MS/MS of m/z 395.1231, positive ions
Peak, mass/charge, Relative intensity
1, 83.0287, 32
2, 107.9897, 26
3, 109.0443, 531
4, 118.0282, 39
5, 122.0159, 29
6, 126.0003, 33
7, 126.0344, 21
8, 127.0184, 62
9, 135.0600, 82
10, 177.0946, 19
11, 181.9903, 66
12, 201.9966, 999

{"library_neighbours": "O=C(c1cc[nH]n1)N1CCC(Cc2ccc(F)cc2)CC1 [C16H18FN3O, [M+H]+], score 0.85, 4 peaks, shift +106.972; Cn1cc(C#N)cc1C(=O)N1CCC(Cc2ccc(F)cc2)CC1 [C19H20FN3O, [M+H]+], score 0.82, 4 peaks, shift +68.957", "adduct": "[M+H]+", "formula": "C19H20F2N2O3S", "diagnostic_ions": "109.0443 = fluorobenzyl", "smiles": "NS(=O)(=O)c1cc(C(=O)N2CCCCC2Cc2ccc(F)cc2)ccc1F", "instrument": "Orbitrap ID-X", "collision_energy": "NCE 60%"}
